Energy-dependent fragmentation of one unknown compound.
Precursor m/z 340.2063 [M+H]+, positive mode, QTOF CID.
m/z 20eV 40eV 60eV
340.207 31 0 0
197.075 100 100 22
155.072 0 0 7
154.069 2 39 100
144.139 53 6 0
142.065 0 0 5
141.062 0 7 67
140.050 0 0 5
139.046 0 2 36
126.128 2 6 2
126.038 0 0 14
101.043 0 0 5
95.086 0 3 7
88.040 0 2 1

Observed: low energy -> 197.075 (C9H13N2OS+) base peak; high energy -> 154.069 (C8H12NS+) base peak.
{"fragments": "197.075 C9H13N2OS+, 154.069 C8H12NS+, 144.139 C8H18NO+, 141.062 C7H11NS+, 139.046 C7H9NS+, 126.038 C6H8NS+", "formula": "C17H29N3O2S", "smiles": "CCc1nc(CCNC(=O)N(C)CC2CCCCC2O)sc1C", "name": "3-[2-(4-ethyl-5-methyl-1,3-thiazol-2-yl)ethyl]-1-[(2-hydroxycyclohexyl)methyl]-1-methylurea"}
